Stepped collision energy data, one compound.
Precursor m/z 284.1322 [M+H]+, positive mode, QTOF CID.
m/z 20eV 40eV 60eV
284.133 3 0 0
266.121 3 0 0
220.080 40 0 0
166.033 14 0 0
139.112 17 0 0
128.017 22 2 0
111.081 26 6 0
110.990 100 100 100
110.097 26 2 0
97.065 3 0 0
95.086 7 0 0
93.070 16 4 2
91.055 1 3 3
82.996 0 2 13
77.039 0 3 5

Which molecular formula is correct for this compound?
C14H21NO3S
In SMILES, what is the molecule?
C(C)OC1CC(O)(CNC(=O)c2cccs2)C1(C)C
